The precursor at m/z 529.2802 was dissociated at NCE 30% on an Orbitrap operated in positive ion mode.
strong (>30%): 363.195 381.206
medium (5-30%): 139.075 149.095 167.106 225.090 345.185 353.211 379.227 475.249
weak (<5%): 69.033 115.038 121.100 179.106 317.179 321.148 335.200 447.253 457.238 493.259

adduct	[M+H]+
neutral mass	528.2723
formula	C30H40O8
fragments	475.249 C30H35O5+, 381.206 C24H29O4+, 379.227 C25H31O3+, 363.195 C24H27O3+, 353.211 C23H29O3+, 345.185 C24H25O2+, 225.090 C15H13O2+, 167.106 C10H15O2+
class	Steroids and steroid derivatives
smiles	CC(CC(=O)CC(C)C1CC(=O)C2(C)C3=C(C(=O)C(O)C12C)C1(C)CCC(=O)C(C)(C)C1CC3=O)C(=O)O
name	Deacetyl ganoderic acid F
